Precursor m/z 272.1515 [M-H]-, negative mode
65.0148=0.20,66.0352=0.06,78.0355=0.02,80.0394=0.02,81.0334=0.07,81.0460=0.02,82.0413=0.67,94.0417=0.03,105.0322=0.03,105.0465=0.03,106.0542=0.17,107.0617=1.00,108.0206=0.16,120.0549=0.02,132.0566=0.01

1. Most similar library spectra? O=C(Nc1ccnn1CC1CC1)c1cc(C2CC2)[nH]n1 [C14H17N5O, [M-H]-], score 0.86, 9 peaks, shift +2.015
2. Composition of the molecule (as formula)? C14H19N5O
3. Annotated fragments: 108.0206 C4H2N3O-, 107.0617 C6H7N2-, 106.0542 C6H6N2-, 82.0413 C3H4N3-, 65.0148 C3HN2-
4. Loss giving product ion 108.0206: C10H16N2
5. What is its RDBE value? 8
6. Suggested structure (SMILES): CC(C)Cn1nccc1NC(=O)c1cc(C2CC2)[nH]n1
7. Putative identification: 5-cyclopropyl-N-[1-(2-methylpropyl)-1H-pyrazol-5-yl]-1H-pyrazole-3-carboxamide
8. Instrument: Bruker timsTOF Pro 2
9. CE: 60 eV
10. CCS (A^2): 169.8
